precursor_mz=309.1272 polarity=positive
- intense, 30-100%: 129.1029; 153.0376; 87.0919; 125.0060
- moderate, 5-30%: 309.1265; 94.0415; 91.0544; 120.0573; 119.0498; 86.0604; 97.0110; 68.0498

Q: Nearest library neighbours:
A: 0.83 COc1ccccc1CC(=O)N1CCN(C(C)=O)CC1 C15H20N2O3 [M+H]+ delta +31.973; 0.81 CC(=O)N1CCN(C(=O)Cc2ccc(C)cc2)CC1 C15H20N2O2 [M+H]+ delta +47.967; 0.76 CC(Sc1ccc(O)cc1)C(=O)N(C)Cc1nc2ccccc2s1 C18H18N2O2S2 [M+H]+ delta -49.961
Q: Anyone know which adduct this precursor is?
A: [M+H]+
Q: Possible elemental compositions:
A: C15H20N2O3S (+1.5 ppm), C13H25O4PS (-3.9 ppm), C7H16F4N6O3 (-6.7 ppm), C8H20F3N4O3P (-8.4 ppm); 42 CHNOPSFCl formulas within 10 ppm
Q: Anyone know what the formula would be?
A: C15H20N2O3S
Q: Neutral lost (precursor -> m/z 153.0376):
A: C7H12N2O2
Q: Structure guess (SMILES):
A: CC(=O)N1CCN(C(=O)C(C)Sc2ccc(O)cc2)CC1
Q: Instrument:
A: Bruker timsTOF Pro 2
Q: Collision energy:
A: stepped 20/40/60 eV
Q: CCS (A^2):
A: 169.6
